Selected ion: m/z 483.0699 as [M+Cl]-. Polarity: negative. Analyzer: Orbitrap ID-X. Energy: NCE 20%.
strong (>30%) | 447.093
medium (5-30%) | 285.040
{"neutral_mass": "448.1006", "formula": "C21H20O11", "fragments": "447.093 C21H19O11-; 285.040 C15H9O6-", "neutral_losses": "ClH (hydrogen chloride) to 447.093", "np_class": "Shikimates and Phenylpropanoids > Flavonoids", "smiles": "O=c1c(O)c(-c2ccc(O)cc2)oc2cc(OC3OC(CO)C(O)C(O)C3O)cc(O)c12", "reported_from": "Sedum sarmentosum, Maclura pomifera, Maclura cochinchinensis, Wisteria floribunda and others"}
